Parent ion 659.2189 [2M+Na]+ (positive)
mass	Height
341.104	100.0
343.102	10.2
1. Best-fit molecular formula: C15H18N4O2S
2. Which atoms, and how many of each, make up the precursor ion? C30H36N8NaO4S2+
3. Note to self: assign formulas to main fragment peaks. 341.104 C15H18N4NaO2S+
4. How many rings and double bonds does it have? 9
5. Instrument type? Bruker timsTOF Pro 2
6. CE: 40 eV
7. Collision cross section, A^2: 245.0
